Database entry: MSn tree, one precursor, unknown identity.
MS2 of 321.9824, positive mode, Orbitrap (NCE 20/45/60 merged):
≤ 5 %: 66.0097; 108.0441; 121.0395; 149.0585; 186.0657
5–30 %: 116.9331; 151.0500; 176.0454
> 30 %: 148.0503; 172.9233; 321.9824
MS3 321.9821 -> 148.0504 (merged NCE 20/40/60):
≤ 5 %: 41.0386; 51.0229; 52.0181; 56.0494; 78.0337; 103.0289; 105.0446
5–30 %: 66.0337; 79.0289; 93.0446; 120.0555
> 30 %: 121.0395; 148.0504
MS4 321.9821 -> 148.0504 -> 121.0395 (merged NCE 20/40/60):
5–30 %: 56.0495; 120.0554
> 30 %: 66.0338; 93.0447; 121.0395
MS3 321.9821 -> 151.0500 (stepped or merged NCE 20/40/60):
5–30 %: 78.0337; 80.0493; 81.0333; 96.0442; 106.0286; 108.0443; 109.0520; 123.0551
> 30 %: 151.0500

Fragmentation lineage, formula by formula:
C12H9BrN3O3+ -(C5H3BrO2)-> C7H6N3O+ -(CHN)-> C6H5N2O+
Q: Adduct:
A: [M+H]+
Q: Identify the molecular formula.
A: C12H8BrN3O3
Q: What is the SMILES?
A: c1(NC(=O)c2ccc(Br)o2)ccc2[nH]c(=O)[nH]c2c1
Q: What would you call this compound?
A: 5-bromo-N-(2-oxo-1,3-dihydrobenzimidazol-5-yl)furan-2-carboxamide
